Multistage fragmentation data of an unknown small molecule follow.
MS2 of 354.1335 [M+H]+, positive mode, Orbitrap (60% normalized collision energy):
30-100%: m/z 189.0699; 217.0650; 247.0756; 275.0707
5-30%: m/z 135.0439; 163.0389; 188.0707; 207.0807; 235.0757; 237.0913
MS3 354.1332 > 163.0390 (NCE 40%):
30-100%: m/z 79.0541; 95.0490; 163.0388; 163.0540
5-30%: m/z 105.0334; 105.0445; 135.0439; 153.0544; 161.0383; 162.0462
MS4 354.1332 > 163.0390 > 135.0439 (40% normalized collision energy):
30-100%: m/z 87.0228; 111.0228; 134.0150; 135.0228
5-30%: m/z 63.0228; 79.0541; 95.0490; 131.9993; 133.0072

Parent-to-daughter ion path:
C20H20NO5+ -(C11H13NO2)-> C9H7O3+ -(CO)-> C8H7O2+
Formula: C20H19NO5
Smiles: O1COc2ccc3c(c21)CN(C)C1c2cc4c(cc2CC(O)C31)OCO4
Name: Chelidonine
Reported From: Chelidonium majus, Stylophorum diphyllum, Sarcocapnos saetabensis, among others
